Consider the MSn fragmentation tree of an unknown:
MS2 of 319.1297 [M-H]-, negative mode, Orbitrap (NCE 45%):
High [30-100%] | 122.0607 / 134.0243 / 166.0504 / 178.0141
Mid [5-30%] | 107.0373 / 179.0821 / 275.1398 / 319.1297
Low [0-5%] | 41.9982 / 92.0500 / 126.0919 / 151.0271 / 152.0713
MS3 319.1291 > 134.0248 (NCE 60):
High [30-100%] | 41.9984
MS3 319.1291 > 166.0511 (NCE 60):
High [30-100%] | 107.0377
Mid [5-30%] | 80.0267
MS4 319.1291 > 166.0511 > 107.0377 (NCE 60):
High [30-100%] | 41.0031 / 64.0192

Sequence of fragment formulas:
C16H19N2O5- -(C9H15NO3)-> C7H4NO2-
C16H19N2O5- -(C8H11NO2)-> C8H8NO3- -(C2H3O2)-> C6H5NO-
Formula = C16H20N2O5
Smiles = COc1cc(NC(=O)CN2CCCCCC2=O)ccc1C(=O)O
